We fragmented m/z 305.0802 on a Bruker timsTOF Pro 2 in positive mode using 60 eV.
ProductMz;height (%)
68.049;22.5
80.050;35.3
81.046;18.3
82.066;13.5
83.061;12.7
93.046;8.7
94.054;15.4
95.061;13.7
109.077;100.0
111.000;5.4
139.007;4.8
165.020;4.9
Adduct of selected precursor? [M+H]+
Formula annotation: C14H13ClN4O2
Top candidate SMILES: Cn1nccc1CCn1c(-c2ccccc2Cl)noc1=O
